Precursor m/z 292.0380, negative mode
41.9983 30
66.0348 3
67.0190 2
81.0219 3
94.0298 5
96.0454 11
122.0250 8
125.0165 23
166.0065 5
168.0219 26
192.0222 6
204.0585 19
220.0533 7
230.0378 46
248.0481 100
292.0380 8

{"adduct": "[M-H]-", "candidate_formulas": "C14H12ClNO4 (-0.7 ppm), C8H4F5N7 (+1.5 ppm), C9H9F2N3O6 (-2.3 ppm), C10H10F3N3O2S (+2.4 ppm), C8H12F4NO4P (+4.3 ppm); 26 CHNOPSFCl formulas within 5 ppm", "formula": "C14H12ClNO4", "precursor_ion": "C14H11ClNO4-", "fragments": "248.0481 C13H11ClNO2-, 230.0378 C13H9ClNO-, 204.0585 C12H11ClN-, 168.0219 C8H7ClNO-, 125.0165 C7H6Cl-, 122.0250 C6H4NO2-, 96.0454 C5H6NO-, 41.9983 CNO-", "neutral_losses": "CO2 (carbon dioxide) to 248.0481", "diagnostic_ions": "41.9983 = cyanate", "groups": "carboxylic acid; amide; benzene ring; furan; aryl chloride", "smiles": "Cc1cc(Cl)ccc1C(=O)NCc1ccc(C(=O)O)o1", "instrument": "Orbitrap ID-X, MSn scans merged into one pseudo-MS2", "collision_energy": "merged NCE 15/20/40/60"}
